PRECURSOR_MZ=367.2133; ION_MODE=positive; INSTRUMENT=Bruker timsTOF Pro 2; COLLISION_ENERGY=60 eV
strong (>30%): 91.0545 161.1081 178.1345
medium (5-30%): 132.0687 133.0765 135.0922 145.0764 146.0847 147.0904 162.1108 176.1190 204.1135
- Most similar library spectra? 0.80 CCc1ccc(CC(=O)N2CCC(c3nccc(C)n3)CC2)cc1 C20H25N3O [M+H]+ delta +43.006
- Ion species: [M+H]+
- Which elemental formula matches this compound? C21H26N4O2
- Structure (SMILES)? Cc1ccnc(C2CCN(C(=O)CCNC(=O)Cc3ccccc3)CC2)n1
